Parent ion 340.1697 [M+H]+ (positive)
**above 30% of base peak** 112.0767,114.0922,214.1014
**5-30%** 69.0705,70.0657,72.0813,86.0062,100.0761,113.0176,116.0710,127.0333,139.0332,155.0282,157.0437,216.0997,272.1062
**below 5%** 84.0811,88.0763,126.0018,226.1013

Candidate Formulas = C16H25N3O3S (+2.2 ppm), C13H24ClF2N5O (-3.9 ppm), C18H23F2NO3 (-6.4 ppm); 42 CHNOPSFCl formulas within 10 ppm
Formula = C16H25N3O3S
Fragments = 214.1014 C9H16N3OS+, 157.0437 C6H9N2OS+, 155.0282 C6H7N2OS+, 139.0332 C6H7N2S+, 127.0333 C5H7N2S+, 114.0922 C6H12NO+, 112.0767 C6H10NO+, 72.0813 C4H10N+
Smiles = CN1CCOC(CN(C(=O)COC2CCCC2)c2nccs2)C1
Name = 2-(cyclopentyloxy)-N-[(4-methylmorpholin-2-yl)methyl]-N-(1,3-thiazol-2-yl)acetamide
Instrument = Bruker timsTOF Pro 2
Collision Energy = 40 eV
Ccs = 176.1
